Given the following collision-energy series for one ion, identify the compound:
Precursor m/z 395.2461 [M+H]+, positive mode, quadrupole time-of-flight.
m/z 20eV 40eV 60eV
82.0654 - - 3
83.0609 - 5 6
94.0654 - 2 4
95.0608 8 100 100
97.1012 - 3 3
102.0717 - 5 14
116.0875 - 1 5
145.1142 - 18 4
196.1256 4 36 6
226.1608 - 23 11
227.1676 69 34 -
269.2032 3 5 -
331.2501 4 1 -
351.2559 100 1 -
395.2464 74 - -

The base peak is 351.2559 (C19H32FN4O+) when the collision energy is low and 95.0608 (C5H7N2+) when it is high.
{"fragments": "351.2559 C19H32FN4O+, 227.1676 C11H20FN4+, 226.1608 C13H21FNO+, 196.1256 C10H15FN3+, 145.1142 C7H14FN2+, 102.0717 C5H9FN+, 95.0608 C5H7N2+", "formula": "C20H31FN4O3", "smiles": "CN(CC1CC(F)CN1Cc1nccn1C)C(=O)C1(C(=O)O)CCCCCC1"}
